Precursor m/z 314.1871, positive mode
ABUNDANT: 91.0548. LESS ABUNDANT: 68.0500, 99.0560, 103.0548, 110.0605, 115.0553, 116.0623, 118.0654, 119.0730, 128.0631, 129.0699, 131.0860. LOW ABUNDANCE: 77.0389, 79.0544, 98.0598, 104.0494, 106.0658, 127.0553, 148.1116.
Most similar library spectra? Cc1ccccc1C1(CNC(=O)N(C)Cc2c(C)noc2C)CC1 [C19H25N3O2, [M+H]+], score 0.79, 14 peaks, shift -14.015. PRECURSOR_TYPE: [M+H]+. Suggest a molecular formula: C18H23N3O2. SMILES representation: N(CC1(c2ccccc2)CC1)C(=O)N(C)Cc1c(C)noc1C. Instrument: Bruker timsTOF Pro 2. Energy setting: 60 eV. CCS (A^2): 169.0.
